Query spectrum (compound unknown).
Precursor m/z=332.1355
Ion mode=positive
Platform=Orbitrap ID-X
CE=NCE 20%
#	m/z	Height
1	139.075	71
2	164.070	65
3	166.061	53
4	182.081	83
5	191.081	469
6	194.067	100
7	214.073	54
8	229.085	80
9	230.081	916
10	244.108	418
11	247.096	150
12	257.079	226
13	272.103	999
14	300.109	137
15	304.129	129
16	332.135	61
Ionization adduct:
[M+H]+
Identify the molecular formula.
C15H17N5O4
What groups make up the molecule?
ester; methoxy; benzene ring
Annotation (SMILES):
COC(=O)C1=C(C)Nc2nnnn2C1c1ccc(OC)cc1OC
